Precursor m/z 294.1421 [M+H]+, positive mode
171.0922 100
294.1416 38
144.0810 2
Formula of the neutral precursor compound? C15H17F2N3O
Molecular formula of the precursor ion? C15H18F2N3O+
Deduced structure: Cn1nccc1-c1ccccc1CN1CC(O)(C(F)F)C1
Instrument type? Bruker timsTOF Pro 2
Which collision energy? 20 eV
